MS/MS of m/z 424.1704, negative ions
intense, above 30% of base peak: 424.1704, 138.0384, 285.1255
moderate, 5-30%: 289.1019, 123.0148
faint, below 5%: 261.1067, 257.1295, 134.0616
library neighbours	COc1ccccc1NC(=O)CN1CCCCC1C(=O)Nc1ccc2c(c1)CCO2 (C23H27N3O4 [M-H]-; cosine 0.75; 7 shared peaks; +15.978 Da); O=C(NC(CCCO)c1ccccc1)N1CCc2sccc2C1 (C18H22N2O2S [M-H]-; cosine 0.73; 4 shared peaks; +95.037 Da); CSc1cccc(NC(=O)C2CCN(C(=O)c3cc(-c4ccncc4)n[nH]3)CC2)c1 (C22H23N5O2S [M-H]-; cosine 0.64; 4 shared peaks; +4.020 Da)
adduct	[M-H]-
neutral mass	425.1773
formula	C23H27N3O3S
precursor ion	C23H26N3O3S-
smiles	CSc1cccc(NC(=O)CN2CCCCC2C(=O)Nc2ccc3c(c2)CCO3)c1
name	N-(2,3-dihydro-1-benzofuran-5-yl)-1-({[3-(methylsulfanyl)phenyl]carbamoyl}methyl)piperidine-2-carboxamide
instrument	Bruker timsTOF Pro 2
collision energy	20 eV
ccs	208.7
